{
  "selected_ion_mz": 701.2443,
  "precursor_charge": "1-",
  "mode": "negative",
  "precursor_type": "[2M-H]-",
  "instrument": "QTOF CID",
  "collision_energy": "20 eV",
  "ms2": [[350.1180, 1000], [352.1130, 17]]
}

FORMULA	C16H21N3O4S
FRAGMENTS	350.1180 C16H20N3O4S-
